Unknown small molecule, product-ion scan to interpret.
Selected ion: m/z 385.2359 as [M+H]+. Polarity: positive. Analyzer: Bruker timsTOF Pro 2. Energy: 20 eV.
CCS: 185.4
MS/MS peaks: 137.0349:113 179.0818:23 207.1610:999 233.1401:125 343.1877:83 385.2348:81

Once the [M+H]+ adduct is accounted for, M = 385.2359 - 1.0073 = 384.2286 Da.
Taking C20H28N6O2 from the 53 candidates at 10 ppm (+3.3 ppm error, RDBE 10).
Explaining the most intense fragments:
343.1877 C17H23N6O2+, loss of propene (C3H6)
233.1401 C12H17N4O+, loss of C8H12N2O
207.1610 C11H19N4+, loss of C9H10N2O2
137.0349 C6H5N2O2+, loss of C14H24N4
Which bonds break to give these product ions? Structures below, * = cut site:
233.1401 *C(=O)N1CCN(c2nccc(C(C)C)n2)CC1
207.1610 *N1CCN(c2nccc(C(C)C)n2)CC1
137.0349 *Oc1ncccc1NC(*)=O
The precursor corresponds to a C20H28N6O2 species with structure CC(C)Oc1ncccc1NC(=O)N1CCN(c2nccc(C(C)C)n2)CC1.
